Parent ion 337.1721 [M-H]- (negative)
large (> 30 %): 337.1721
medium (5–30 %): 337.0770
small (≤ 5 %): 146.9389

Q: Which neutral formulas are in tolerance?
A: C21H23FN2O (-0.2 ppm), C13H25ClF2N6 (-1.0 ppm), C18H24F2N2O2 (-3.6 ppm), C17H32Cl2O2 (+4.3 ppm); 18 CHNOPSFCl formulas within 5 ppm
Q: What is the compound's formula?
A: C21H23FN2O
Q: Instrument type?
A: Orbitrap ID-X
Q: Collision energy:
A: 20% (normalized)
